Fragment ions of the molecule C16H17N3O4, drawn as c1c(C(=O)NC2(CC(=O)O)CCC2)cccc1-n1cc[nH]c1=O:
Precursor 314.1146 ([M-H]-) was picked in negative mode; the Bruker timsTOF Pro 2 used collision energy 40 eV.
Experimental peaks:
83.0244 17 C3H3N2O-
111.0441 3 C6H7O2-
158.0603 19 C10H8NO-
159.0562 100 C9H7N2O-
201.0673 15
202.0623 62 C10H8N3O2-
242.0930 17 C13H12N3O2-
254.0942 18 C14H12N3O2-
Ion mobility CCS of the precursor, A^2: 176.9
